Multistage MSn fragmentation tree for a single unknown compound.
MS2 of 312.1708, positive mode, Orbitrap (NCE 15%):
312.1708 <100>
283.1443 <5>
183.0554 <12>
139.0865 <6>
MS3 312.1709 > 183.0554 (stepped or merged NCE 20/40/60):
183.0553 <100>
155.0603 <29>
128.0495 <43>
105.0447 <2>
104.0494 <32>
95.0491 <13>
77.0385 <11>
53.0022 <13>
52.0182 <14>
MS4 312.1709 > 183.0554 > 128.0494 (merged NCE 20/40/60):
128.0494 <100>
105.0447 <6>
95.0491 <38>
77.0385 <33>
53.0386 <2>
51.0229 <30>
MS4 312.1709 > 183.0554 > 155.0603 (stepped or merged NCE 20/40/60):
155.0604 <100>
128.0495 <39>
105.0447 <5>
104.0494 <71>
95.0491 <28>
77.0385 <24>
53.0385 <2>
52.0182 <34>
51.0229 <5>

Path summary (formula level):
C18H22N3O2+ -(C7H15NO)-> C11H7N2O+ -(C2HNO)-> C9H6N+
C18H22N3O2+ -(C7H15NO)-> C11H7N2O+ -(CO)-> C10H7N2+
Adduct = [M+H]+
Formula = C18H21N3O2
Smiles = CCN(CC1CCCO1)C(=O)c1cnc(-c2ccccc2)nc1
